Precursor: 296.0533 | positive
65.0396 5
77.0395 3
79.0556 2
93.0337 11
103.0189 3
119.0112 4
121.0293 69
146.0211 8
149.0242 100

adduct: [M+H]+
formula: C14H8F3NO3
fragments: 149.0242 C8H5O3+; 146.0211 C6H3F3N+; 93.0337 C6H5O+
smiles: O=C(O)c1cccc(C(=O)Nc2cc(F)c(F)cc2F)c1
instrument: Bruker timsTOF Pro 2
collision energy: 40 eV
ccs: 164.3
